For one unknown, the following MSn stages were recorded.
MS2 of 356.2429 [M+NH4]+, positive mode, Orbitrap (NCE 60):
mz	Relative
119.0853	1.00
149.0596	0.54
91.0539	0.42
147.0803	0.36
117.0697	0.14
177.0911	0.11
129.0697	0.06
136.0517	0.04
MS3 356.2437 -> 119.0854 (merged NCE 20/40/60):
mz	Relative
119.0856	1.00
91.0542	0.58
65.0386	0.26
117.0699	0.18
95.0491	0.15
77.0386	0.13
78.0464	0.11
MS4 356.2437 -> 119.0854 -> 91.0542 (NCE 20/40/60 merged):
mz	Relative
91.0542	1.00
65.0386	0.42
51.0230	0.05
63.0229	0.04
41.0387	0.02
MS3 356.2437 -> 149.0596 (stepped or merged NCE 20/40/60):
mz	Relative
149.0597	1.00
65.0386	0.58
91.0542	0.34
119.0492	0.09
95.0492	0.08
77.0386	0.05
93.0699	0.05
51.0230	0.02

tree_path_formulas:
C19H34NO5+ -(C10H23NO5)-> C9H11+ -(C2H4)-> C7H7+
C19H34NO5+ -(C10H25NO3)-> C9H9O2+
Formula: C19H30O5
Class: Organoheterocyclic compounds / Benzodioxoles
Smiles: CCCCOCCOCCOCc1cc2c(cc1CCC)OCO2
Name: Piperonyl butoxide
